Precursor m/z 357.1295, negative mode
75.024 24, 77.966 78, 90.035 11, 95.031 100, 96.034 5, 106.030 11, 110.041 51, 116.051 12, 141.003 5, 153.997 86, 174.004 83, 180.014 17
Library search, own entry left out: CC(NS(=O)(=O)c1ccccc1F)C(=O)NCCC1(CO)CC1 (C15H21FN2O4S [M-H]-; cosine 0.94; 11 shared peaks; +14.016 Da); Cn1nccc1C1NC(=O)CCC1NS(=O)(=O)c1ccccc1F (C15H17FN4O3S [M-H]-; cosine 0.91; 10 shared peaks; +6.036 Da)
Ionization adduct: [M-H]-
Deduce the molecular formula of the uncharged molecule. C16H23FN2O4S
What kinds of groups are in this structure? amide; methoxy; sulfonamide; benzene ring; aryl fluoride
Structure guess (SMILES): COC(C1CC1)C(C)NC(=O)C(C)NS(=O)(=O)c1ccccc1F
Which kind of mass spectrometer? Bruker timsTOF Pro 2
Collision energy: 60 eV
CCS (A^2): 182.1
